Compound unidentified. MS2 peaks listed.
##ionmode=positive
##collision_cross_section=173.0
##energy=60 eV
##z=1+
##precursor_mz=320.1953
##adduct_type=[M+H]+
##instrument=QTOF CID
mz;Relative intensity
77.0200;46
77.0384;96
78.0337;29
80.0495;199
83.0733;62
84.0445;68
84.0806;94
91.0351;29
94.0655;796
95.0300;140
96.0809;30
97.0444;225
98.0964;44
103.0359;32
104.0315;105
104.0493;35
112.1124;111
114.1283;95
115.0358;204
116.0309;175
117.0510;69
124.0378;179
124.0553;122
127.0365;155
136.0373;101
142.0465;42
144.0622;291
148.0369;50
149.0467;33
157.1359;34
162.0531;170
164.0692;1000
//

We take [M+H]+, so the intact neutral weighs 320.1953 - 1.0073 = 319.1880 Da.
Entry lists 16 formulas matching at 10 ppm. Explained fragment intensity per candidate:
C15H24F3N3O +2.7 ppm, 99%
C13H21N9O +3.5 ppm, 85%
C13H29N5S2 +5.0 ppm, 66%
C18H23F2N3 +6.3 ppm, 66%
Discriminating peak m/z 124.0553: C15H24F3N3O explains as C7H7FN+; C13H21N9O has no candidate.
Assigned: C15H24F3N3O; ppm error +2.7; rings + double bonds 4.
Can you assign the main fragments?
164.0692 C7H9F3N+, loss of C8H16N2O
144.0622 C7H8F2N+, loss of C8H17FN2O
115.0358 C6H5F2+, loss of C9H20FN3O
94.0655 C6H8N+, loss of C9H17F3N2O
80.0495 C5H6N+, loss of C10H19F3N2O
Fragmentation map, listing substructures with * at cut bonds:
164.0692 *CC12CNCC1(C(F)(F)F)C2
94.0655 *CC12CNCC1(*)C2
80.0495 *C12CNCC1(*)C2
Taken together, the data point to CCC1(CC)CN(C(=O)NCC23CNCC2(C(F)(F)F)C3)C1 (C15H24F3N3O).
